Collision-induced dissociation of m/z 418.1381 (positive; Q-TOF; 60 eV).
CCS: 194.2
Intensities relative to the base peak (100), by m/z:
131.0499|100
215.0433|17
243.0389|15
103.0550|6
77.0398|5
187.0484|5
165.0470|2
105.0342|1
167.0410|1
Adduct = [M+H]+
Formula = C21H18F3N3O3
Smiles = [nH]1c(=O)n(CC(F)(F)F)c2cc(C(=O)N(CC)Cc3cc4ccccc4o3)ccc12
